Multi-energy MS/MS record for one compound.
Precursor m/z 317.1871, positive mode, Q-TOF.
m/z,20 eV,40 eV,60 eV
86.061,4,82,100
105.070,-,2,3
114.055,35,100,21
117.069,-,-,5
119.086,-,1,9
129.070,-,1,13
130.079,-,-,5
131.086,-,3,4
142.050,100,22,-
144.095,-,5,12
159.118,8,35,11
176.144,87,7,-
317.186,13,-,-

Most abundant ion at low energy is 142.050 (C6H8NO3+); at high energy it is 86.061 (C4H8NO+).
Question: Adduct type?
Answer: [M+H]+
Question: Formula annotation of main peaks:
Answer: 176.144 C12H18N+, 159.118 C12H15+, 144.095 C11H12+, 142.050 C6H8NO3+, 129.070 C10H9+, 114.055 C5H8NO2+, 86.061 C4H8NO+
Question: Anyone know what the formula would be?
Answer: C18H24N2O3
Question: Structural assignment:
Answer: Cc1ccc(C)c(C2CCCN2C(=O)CN2CCOCC2=O)c1
